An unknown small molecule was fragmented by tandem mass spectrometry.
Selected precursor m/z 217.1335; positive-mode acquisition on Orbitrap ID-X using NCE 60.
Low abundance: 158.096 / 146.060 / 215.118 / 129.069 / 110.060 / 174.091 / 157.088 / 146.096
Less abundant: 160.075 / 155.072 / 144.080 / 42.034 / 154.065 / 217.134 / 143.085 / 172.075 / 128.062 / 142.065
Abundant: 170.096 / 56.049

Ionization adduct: [M+H]+. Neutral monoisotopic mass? 216.1263. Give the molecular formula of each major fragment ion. 170.096 C12H12N+; 160.075 C10H10NO+; 155.072 C11H9N+; 144.080 C10H10N+; 56.049 C3H6N+. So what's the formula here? C13H16N2O. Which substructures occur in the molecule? lactam; secondary amine; benzene ring; piperidine. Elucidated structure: Cc1ccc2c(c1)NC(=O)C21CCNCC1.
